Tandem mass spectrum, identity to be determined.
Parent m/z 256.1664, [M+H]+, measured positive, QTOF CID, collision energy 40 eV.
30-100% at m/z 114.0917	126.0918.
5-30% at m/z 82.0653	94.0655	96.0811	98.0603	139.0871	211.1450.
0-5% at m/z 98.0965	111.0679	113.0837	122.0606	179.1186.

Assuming [M+H]+, what neutral mass results? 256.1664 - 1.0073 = 255.1591 Da.
A 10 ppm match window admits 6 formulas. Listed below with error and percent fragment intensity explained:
C12H21N3O3 +3.3 ppm, 99%
C10H23F2N3S +4.1 ppm, 1%
C10H18FN7 -6.5 ppm, 20%
C12H21F4N -7.4 ppm, 1%
C12H21N3O3 explains m/z 211.1450 as C11H19N2O2+, a fragment for which C10H18FN7 has no subformula.
Note: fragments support C12H21N3O3 best. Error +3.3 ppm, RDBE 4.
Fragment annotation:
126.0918 C7H12NO+, loss of C5H10N2O2
114.0917 C6H12NO+, loss of C6H10N2O2
98.0603 C5H8NO+, loss of C7H14N2O2
96.0811 C6H10N+, loss of C6H12N2O3
94.0655 C6H8N+, loss of C6H14N2O3
Each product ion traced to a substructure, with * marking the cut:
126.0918 *CN1CCCC1(*)COC
114.0917 *N1CCCC1(*)COC
98.0603 *CC(=O)N1CCC1
The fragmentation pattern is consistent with COCC1(C(N)=O)CCCN1CC(=O)N1CCC1, formula C12H21N3O3.
